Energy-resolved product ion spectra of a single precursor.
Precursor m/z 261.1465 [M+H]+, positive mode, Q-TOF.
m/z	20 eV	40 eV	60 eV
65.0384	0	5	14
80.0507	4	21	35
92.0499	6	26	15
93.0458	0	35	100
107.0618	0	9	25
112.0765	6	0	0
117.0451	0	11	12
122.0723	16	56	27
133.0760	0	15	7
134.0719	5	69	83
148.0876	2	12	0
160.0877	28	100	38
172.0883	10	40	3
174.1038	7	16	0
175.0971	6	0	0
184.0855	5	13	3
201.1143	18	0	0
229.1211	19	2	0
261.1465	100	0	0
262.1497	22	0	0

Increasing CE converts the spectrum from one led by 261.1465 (C12H17N6O+) to one led by 93.0458 (C5H5N2+).
What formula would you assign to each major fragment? 229.1211 C11H13N6+, 174.1038 C10H12N3+, 172.0883 C10H10N3+, 160.0877 C9H10N3+, 148.0876 C8H10N3+, 134.0719 C7H8N3+, 133.0760 C8H9N2+, 122.0723 C6H8N3+
What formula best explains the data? C12H16N6O
Tentative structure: COC1CN(c2nccc(C)n2)CC1c1c[nH]nn1
